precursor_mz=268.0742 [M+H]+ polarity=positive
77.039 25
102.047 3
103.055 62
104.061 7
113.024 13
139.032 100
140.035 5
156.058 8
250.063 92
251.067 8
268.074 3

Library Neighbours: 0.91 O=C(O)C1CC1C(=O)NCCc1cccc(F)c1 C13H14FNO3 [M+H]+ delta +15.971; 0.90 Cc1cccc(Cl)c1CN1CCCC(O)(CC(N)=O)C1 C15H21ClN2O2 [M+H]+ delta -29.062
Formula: C13H14ClNO3
Smiles: O=C(O)C1CC1C(=O)NCCc1ccccc1Cl
Instrument: Bruker timsTOF Pro 2
Collision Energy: stepped 20/40/60 eV
